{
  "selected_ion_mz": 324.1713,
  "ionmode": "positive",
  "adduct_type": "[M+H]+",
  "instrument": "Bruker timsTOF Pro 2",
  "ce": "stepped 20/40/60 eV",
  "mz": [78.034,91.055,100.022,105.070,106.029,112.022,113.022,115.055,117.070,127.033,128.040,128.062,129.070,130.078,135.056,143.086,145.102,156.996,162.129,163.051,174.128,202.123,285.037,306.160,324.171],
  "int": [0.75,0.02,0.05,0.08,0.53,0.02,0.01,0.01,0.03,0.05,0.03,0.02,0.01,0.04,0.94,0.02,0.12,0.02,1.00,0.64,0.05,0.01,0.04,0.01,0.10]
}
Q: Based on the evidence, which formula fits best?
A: C19H21N3O2
Q: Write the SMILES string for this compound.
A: Cc1ccccc1C1CCN(C(=O)CNC(=O)c2ccccn2)C1
